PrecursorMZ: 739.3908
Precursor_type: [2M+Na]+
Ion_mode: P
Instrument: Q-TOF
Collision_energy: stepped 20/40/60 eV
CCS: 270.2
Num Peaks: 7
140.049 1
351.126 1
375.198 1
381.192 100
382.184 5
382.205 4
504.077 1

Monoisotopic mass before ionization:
358.2005
Molecular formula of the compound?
C19H26N4O3
Assigned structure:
CCOc1cc2c(cc1OCC)CN(C(=O)c1c(C)nn(C)c1N)CC2
